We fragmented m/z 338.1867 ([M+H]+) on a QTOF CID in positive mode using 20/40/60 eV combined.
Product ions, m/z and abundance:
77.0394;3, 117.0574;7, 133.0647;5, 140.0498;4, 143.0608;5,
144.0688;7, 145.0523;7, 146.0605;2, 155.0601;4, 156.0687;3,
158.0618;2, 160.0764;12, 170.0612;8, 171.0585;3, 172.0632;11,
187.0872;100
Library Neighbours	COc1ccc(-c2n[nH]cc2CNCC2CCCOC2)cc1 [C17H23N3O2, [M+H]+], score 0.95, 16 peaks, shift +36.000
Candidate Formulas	C20H23N3O2 (+1.2 ppm), C12H24F5N3O2 (+1.6 ppm), C15H24ClN7 (+3.7 ppm), C14H28ClN3O4 (+7.7 ppm), C16H19N9 (+9.1 ppm); 30 CHNOPSFCl formulas within 10 ppm
Formula	C20H23N3O2
Smiles	COc1ccc(CCNCc2c[nH]nc2-c2ccc(OC)cc2)cc1
Name	{[3-(4-methoxyphenyl)-1H-pyrazol-4-yl]methyl}[2-(4-methoxyphenyl)ethyl]amine
